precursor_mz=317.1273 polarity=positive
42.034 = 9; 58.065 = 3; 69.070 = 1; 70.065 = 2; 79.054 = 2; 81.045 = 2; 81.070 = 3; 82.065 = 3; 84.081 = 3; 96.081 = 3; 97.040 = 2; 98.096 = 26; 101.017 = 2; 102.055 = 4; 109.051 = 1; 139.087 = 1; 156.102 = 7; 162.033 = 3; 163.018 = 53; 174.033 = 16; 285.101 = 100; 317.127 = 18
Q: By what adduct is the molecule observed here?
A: [M+H]+
Q: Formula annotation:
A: C12H20N4O4S
Q: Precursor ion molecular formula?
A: C12H21N4O4S+
Q: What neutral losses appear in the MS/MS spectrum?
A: CH4O (methanol) to 285.101
Q: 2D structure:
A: c1(S(=O)(=O)NCC2CCN(C(=O)OC)CC2)cn(C)cn1
Q: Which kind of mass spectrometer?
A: Orbitrap ID-X
Q: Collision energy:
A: NCE 20/30/60 merged
